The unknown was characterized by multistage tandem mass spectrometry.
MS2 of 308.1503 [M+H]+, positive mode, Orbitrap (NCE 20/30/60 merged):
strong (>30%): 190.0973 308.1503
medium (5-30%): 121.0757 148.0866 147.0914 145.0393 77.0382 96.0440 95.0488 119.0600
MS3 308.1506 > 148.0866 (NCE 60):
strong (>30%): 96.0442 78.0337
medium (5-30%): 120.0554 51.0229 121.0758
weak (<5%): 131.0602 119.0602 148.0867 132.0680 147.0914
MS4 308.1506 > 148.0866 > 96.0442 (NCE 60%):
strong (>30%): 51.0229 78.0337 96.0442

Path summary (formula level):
C17H18N5O+ -(C9H8N2O)-> C8H10N3+
Identify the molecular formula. C17H17N5O. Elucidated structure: c1ccc(-c2noc(N3CCN(c4ccccn4)CC3)n2)cc1. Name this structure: 1-(3-PHENYL-1,2,4-OXADIAZOL-5-YL)-4-(PYRIDIN-2-YL)PIPERAZINE.
